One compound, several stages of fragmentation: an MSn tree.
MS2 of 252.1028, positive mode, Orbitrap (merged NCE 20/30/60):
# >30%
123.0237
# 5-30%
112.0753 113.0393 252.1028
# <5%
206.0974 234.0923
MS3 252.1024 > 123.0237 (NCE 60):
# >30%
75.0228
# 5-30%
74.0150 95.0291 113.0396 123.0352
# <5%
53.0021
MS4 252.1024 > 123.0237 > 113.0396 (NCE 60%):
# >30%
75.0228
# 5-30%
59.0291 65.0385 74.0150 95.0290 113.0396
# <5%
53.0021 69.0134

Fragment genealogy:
C13H15FNO3+ -(C6H11NO2)-> C7H4FO+
{"adduct": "[M+H]+", "formula": "C13H14FNO3", "smiles": "O=C(O)C1CCN(C(=O)c2ccc(F)cc2)CC1"}
